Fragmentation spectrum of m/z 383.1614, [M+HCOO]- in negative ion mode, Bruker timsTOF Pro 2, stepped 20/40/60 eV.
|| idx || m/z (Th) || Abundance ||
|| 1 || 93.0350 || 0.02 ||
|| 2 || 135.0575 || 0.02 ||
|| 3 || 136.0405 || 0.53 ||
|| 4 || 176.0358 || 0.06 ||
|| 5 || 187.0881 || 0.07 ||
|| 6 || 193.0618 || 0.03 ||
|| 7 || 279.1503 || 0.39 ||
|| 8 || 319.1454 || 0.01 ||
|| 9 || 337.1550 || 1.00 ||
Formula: C20H22N2O3
Smiles: Cc1ccc(C(NC(=O)COc2cccc(C(N)=O)c2)C2CC2)cc1
